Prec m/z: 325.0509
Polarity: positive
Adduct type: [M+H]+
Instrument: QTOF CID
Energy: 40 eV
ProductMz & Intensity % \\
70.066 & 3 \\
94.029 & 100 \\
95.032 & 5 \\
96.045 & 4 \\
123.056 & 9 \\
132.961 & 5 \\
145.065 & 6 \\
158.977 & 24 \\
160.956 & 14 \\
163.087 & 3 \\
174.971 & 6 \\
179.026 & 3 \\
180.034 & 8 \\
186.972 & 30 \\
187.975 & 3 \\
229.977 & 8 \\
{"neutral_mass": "324.0432", "precursor_ion": "C15H15Cl2N2O2+", "formula": "C15H14Cl2N2O2", "rdbe": "9", "groups": "amide; benzene ring; pyrrolidine; aryl chloride", "name": "3-[3-(3,4-dichlorophenoxy)pyrrolidine-1-carbonyl]-1H-pyrrole", "smiles": "O=C(c1cc[nH]c1)N1CCC(Oc2ccc(Cl)c(Cl)c2)C1"}
